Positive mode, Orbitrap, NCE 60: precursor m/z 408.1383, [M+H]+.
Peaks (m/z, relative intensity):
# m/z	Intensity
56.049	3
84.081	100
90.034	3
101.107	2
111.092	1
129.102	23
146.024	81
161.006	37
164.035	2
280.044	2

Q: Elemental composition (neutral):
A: C22H21N3O3S
Q: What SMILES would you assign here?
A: O=C(Nc1ccccc1C(=O)NC1CCCCNC1=O)c1cc2ccccc2s1
Q: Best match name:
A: ANA-12
